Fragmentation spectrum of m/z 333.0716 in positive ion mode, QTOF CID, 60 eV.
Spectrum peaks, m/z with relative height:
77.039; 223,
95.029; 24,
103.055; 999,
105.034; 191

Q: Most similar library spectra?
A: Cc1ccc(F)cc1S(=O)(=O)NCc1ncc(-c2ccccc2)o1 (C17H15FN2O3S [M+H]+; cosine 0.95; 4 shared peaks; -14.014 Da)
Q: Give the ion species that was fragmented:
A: [M+H]+
Q: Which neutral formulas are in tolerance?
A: C18H17ClO2S (+1.6 ppm), C16H13FN2O3S (+3.7 ppm), C9H10F2N8O2S (+8.4 ppm); 101 CHNOPSFCl formulas within 10 ppm
Q: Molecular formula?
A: C16H13FN2O3S
Q: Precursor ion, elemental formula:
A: C16H14FN2O3S+
Q: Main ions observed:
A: 77.039 C6H5+
Q: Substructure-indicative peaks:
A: 77.039 = phenyl
Q: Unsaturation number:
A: 11
Q: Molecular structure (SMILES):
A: O=S(=O)(NCc1ncc(-c2ccccc2)o1)c1ccccc1F
Q: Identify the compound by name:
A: 2-fluoro-N-[(5-phenyl-1,3-oxazol-2-yl)methyl]benzene-1-sulfonamide
